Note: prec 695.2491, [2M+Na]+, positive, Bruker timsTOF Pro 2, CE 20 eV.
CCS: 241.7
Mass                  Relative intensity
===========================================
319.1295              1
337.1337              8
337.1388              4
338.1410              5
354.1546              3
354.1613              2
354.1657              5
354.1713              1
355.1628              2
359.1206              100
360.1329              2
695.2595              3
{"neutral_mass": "336.1297", "formula": "C14H19F3N2O4"}
